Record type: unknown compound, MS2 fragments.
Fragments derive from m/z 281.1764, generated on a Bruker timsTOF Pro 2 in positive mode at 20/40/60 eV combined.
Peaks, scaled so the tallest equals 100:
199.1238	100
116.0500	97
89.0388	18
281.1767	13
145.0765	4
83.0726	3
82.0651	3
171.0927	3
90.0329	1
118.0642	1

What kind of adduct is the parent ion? [M+H]+. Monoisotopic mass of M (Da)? 280.1688. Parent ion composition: C17H21N4+. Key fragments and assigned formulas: 199.1238 C13H15N2+, 145.0765 C9H9N2+, 116.0500 C8H6N+, 89.0388 C7H5+. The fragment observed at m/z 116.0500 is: C8H6N+. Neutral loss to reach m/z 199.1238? C4H6N2. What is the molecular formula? C17H20N4. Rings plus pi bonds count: 10. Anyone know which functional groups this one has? tertiary amine; nitrile; benzene ring; pyrrolidine; pyrazole. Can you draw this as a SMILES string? Cc1cnn(CC2CCCN2Cc2ccccc2C#N)c1.
